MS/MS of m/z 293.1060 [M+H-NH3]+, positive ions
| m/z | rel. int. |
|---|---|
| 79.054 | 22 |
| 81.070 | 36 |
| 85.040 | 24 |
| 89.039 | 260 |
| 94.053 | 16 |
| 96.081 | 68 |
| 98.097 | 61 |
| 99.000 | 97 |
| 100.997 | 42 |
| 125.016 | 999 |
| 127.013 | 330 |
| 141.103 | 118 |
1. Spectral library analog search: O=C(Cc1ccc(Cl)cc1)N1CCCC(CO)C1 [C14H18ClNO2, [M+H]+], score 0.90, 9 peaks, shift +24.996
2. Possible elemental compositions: C12H21ClFN3O3 (-0.9 ppm), C10H17F2N5O4 (+1.3 ppm), C12H23NO6S (+2.1 ppm), C15H20ClN3O2 (+2.8 ppm), C8H17ClFN9O (+7.8 ppm); 33 CHNOPSFCl formulas within 10 ppm
3. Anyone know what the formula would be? C15H20ClN3O2
4. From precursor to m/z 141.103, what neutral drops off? C8H5ClO
5. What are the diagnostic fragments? 125.016 = chlorobenzyl
6. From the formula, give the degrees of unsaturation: 7
7. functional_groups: amide; urea; benzene ring; piperidine; aryl chloride
8. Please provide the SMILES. NC(=O)NCC1CCCCN1C(=O)Cc1ccccc1Cl
9. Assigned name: ({1-[2-(2-chlorophenyl)acetyl]piperidin-2-yl}methyl)urea
10. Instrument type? Bruker timsTOF Pro 2
11. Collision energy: 60 eV
12. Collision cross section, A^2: 161.3
